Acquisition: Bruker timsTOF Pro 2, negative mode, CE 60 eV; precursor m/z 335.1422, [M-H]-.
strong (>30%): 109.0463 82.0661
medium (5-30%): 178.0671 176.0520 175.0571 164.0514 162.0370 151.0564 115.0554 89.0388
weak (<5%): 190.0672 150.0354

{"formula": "C17H21FN2O4", "groups": "carboxylic acid, amide, tertiary amine, benzene ring, piperazine, aryl fluoride", "smiles": "Cc1cc(F)ccc1C(=O)N1CCN(C2(C(=O)O)CCOC2)CC1"}
